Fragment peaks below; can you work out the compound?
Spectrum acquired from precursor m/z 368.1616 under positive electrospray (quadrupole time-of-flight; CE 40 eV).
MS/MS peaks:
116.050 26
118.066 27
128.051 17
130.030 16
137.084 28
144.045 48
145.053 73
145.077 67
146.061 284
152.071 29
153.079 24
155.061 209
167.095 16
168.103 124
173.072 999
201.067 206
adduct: [M+H]+
formula: C20H21N3O4
name: N-(4,5-dimethoxy-2-methylphenyl)-2-(3-methyl-4-oxo-3,4-dihydrophthalazin-1-yl)acetamide
smiles: COc1cc(C)c(NC(=O)Cc2nn(C)c(=O)c3ccccc23)cc1OC
